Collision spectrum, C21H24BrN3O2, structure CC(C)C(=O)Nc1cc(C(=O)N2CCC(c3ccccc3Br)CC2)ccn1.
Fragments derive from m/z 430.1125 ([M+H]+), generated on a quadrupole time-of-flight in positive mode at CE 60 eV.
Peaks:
strong (>30%): 95.0608 123.0559 360.0713
medium (5-30%): 78.0339 121.0403 129.0706 144.0936
